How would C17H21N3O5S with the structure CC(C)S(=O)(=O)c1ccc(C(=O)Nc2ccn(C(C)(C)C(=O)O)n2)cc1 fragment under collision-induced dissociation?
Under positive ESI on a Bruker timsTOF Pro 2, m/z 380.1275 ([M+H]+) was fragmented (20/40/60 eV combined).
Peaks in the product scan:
# mass | Abund
380.128 | 1.00
334.122 | 0.44
169.064 | 0.32
209.095 | 0.29
292.076 | 0.24
234.033 | 0.23
274.065 | 0.22
151.993 | 0.20
187.074 | 0.17
121.029 | 0.17
252.044 | 0.15
294.091 | 0.14
227.105 | 0.13
168.996 | 0.11
316.112 | 0.10
211.043 | 0.08
104.026 | 0.08
276.080 | 0.06
362.118 | 0.05
255.101 | 0.04
